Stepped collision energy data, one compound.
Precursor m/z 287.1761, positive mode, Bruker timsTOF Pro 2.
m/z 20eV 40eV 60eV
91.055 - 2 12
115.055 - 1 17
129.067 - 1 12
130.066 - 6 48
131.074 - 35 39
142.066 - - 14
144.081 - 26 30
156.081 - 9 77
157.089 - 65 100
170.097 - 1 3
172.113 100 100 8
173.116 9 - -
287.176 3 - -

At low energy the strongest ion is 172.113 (C12H14N+), but at high energy 157.089 (C11H11N+) outgrows it.
1. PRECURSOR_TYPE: [M+H]+
2. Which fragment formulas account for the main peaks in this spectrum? 172.113 C12H14N+; 157.089 C11H11N+; 156.081 C11H10N+; 144.081 C10H10N+; 142.066 C10H8N+; 131.074 C9H9N+; 130.066 C9H8N+; 115.055 C9H7+
3. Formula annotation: C17H22N2O2
4. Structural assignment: CC(Cc1cn(C)c2ccccc12)NC(=O)C1CCOC1
